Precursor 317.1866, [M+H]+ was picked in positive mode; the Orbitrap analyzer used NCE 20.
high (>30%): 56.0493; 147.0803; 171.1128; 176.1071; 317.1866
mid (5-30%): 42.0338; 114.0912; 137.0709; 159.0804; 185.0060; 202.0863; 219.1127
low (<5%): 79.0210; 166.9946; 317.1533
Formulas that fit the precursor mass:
C13H27F3N2OS (-0.9 ppm), C18H24N2O3 (+2.0 ppm), C8H25FN8O2S (-3.8 ppm), C14H28F3O2P (+4.5 ppm); 14 CHNOPSFCl formulas within 5 ppm
Based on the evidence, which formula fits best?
C18H24N2O3
Looking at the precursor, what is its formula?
C18H25N2O3+
Interpreted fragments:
202.0863 C12H12NO2+, 176.1071 C11H14NO+, 171.1128 C8H15N2O2+, 159.0804 C11H11O+, 147.0803 C10H11O+, 137.0709 C7H9N2O+, 114.0912 C6H12NO+, 56.0493 C3H6N+
Assigned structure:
O=C(NC1CCC(O)CC1)N1CC=C(c2ccc(O)cc2)CC1
